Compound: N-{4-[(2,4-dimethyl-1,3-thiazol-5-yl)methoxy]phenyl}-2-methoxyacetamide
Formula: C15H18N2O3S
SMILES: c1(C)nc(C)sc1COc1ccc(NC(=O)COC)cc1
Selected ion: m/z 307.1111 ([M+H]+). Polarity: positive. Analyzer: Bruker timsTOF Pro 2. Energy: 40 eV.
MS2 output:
30-100%: 126.0376; 127.0455. 5-30%: 85.0110. 0-5%: 70.9954; 86.0185; 128.0332; 129.0413.
CCS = 169.8
